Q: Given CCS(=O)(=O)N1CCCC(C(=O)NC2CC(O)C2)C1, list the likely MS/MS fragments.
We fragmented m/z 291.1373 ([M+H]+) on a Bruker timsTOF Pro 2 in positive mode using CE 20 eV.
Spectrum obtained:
[70.0659 | 2 C4H8N+ / 84.0816 | 3 C5H10N+ / 88.0763 | 8 C4H10NO+ / 122.0279 | 4 C3H8NO2S+ / 176.0746 | 100 C7H14NO2S+ / 203.0860 | 2 C8H15N2O2S+ / 204.0700 | 49 C8H14NO3S+ / 256.1006 | 4 C12H18NO3S+ / 273.1272 | 18 C12H21N2O3S+ / 291.1376 | 98 C12H23N2O4S+]
